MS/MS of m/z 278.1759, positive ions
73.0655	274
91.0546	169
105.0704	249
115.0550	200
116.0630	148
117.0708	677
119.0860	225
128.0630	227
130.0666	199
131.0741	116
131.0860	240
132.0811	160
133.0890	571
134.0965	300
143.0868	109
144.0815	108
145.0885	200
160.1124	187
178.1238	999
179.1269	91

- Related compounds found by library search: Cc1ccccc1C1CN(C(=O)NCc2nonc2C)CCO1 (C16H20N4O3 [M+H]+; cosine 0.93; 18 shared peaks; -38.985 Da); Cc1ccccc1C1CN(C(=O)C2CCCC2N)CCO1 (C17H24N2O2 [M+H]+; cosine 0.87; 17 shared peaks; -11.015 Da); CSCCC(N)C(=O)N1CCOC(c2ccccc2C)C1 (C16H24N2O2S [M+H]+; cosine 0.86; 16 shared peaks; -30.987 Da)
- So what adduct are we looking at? [M+H]+
- What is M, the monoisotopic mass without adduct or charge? 277.1678
- State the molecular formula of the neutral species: C16H23NO3
- Groups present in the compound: amide; alcohol; benzene ring; morpholine
- What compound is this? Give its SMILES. Cc1ccccc1C1CN(C(=O)C(C)(C)CO)CCO1
- Instrument: Bruker timsTOF Pro 2
- Which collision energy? 40 eV
- CCS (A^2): 167.2
